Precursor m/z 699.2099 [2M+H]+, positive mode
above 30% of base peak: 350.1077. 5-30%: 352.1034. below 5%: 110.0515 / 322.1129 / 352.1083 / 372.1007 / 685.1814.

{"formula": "C15H16FN5O2S", "smiles": "C1(=O)CN(Cc2nnc(C(=O)NCc3ccc(F)cc3)s2)CCN1", "instrument": "Bruker timsTOF Pro 2", "collision_energy": "20 eV", "ccs": "237.0"}
